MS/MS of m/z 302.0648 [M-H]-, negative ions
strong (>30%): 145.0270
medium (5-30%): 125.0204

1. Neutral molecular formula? C13H12F3NO4
2. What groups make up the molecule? carboxylic acid; amide; benzene ring; morpholine; trifluoromethyl
3. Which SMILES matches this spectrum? O=C(O)C1CN(C(=O)c2cccc(C(F)(F)F)c2)CCO1
4. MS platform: Bruker timsTOF Pro 2
5. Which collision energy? 60 eV
6. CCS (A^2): 164.3
